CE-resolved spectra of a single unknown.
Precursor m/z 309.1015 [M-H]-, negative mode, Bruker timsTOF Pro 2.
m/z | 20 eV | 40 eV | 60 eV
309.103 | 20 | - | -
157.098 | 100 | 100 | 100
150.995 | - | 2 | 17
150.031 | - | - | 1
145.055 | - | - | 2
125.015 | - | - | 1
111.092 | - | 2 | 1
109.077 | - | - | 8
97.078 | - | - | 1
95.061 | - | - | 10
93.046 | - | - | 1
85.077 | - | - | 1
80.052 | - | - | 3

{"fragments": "157.098 C7H13N2O2-; 150.995 C8H4ClO-", "formula": "C15H19ClN2O3", "smiles": "CC1(NCC(=O)O)CCN(C(=O)Cc2cccc(Cl)c2)C1"}
